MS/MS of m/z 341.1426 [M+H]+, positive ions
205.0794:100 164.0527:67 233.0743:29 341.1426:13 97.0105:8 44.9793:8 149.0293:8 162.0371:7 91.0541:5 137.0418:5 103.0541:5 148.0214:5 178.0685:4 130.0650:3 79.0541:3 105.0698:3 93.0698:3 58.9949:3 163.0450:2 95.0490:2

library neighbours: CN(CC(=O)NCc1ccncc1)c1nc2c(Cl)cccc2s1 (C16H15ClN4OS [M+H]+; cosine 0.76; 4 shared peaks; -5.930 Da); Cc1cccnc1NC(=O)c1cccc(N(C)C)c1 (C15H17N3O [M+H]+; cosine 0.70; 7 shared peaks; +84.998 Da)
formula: C18H20N4OS
smiles: c1(C)ccc(C)c2sc(N(C)CC(=O)NCc3cccnc3)nc12
instrument: Orbitrap ID-X, MSn scans merged into one pseudo-MS2
collision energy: stepped or merged NCE 20/30/40/60
